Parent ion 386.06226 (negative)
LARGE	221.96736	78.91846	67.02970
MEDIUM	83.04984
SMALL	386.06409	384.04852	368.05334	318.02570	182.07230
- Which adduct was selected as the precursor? [M-H]-
- What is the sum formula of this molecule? C17H18BrN5O
- Assign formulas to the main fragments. 221.96736 C8H5BrN3-; 78.91846 Br-; 67.02970 C3H3N2-
- Structural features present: alcohol; pyridine; imidazole; aryl bromide
- Structure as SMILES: OC1CC(Cn2ccnc2)CC1Nc1nccc2c(Br)cncc12
- Exam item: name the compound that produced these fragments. rac-(1R,2R)-2-[(5-bromo-2,7-naphthyridin-1-yl)amino]-4-[(1H-imidazol-1-yl)methyl]cyclopentan-1-ol
- Which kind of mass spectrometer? Orbitrap ID-X
- Collision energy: NCE 45%
